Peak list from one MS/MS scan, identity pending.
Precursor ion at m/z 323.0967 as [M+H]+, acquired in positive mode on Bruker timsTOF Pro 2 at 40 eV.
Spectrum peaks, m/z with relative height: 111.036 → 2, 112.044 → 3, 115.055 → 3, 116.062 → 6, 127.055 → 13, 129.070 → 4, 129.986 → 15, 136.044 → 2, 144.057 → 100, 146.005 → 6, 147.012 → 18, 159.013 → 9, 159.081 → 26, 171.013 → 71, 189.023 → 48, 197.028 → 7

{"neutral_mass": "322.0884", "formula": "C16H16ClFN2O2", "groups": "alcohol, methoxy, aniline nitrogen, benzene ring, pyridine, pyrrolidine, aryl fluoride", "name": "1-(5-chloro-3-fluoropyridin-2-yl)-5-(3-methoxyphenyl)pyrrolidin-3-ol", "smiles": "c1c(OC)cccc1C1CC(O)CN1c1ncc(Cl)cc1F"}
